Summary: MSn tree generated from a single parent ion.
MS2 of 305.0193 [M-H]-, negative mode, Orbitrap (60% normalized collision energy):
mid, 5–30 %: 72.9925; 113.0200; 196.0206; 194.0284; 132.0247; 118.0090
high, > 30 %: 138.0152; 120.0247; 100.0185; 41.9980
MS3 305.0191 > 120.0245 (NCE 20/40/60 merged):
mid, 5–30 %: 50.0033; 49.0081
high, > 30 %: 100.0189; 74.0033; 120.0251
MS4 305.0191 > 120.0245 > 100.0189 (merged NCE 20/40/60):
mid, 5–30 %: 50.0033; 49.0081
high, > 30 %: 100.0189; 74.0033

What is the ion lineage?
C14H7F2N2O2S- -(C7H4FNO2S)-> C7H3FN- -(FH)-> C7H2N-
Elemental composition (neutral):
C14H8F2N2O2S
Suggested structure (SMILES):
O=C(Nc1cc(-c2ccsc2)no1)c1ccc(F)c(F)c1
